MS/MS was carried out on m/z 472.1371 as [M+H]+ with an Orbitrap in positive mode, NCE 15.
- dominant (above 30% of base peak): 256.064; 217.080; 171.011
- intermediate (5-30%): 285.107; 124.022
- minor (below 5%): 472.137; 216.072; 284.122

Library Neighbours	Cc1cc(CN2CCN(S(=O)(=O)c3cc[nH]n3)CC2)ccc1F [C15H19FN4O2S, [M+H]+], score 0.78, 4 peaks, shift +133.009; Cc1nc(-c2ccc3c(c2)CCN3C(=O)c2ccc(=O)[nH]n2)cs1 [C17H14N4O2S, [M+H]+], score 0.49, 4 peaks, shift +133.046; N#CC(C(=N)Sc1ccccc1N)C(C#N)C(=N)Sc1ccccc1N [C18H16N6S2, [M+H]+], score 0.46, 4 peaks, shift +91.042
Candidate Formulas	C11H28F2N7O5PS2 (-0.2 ppm), C23H25N3O4S2 (+2.5 ppm), C15H27ClF4N3O5P (-3.1 ppm), C22H18N9O2P (-4.8 ppm); 155 CHNOPSFCl formulas within 5 ppm
Formula	C23H25N3O4S2
Groups	amide; methoxy; aniline nitrogen; sulfonamide; benzene ring
Smiles	COc1ccc(S(=O)(=O)NCCCC(=O)Nc2ccc(Sc3ccc(N)cc3)cc2)cc1
Name	BI-6C9
